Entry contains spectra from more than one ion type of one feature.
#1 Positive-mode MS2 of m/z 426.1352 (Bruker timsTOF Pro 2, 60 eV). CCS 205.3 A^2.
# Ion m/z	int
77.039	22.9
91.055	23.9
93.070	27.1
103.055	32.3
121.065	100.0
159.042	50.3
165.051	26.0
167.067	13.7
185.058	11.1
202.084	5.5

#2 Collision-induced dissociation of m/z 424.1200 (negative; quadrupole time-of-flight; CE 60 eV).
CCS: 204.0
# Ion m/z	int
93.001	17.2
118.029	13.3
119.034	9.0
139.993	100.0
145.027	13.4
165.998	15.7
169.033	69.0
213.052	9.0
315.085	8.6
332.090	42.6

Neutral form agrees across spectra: 425.1279 from 426.1352 as [M+H]+; 425.1273 from 424.1200 as [M-H]-.
1. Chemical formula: C21H22F3NO3S
2. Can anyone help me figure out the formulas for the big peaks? from the [M+H]+ precursor, 165.051 C10H7F2+; 159.042 C8H6F3+; 103.055 C8H7+; 91.055 C7H7+; 77.039 C6H5+
3. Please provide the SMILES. CCS(=O)(=O)c1ccc(C(C)NC(=O)C2(c3ccc(C(F)(F)F)cc3)CC2)cc1
